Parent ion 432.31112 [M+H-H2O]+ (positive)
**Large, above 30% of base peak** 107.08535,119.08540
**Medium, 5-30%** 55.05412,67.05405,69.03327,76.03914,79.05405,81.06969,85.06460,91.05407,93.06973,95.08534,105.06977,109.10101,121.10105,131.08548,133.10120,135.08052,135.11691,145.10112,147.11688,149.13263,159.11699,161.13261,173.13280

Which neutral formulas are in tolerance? C26H43NO5 (+0.6 ppm), C19H40F5N5O (-2.0 ppm), C19H41ClFN9 (-3.0 ppm), C27H44FNOS (+3.7 ppm), C24H48FNOS2 (-3.8 ppm); 15 CHNOPSFCl formulas within 5 ppm. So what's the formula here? C26H43NO5. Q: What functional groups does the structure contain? carboxylic acid, amide, alcohol, steroid-type tetracycle. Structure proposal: CC(CCC(=O)NCC(=O)O)C1CCC2C3C(O)CC4CC(O)CCC4(C)C3CCC12C. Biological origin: Homo sapiens. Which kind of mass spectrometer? Orbitrap ID-X. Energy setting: NCE 60%.
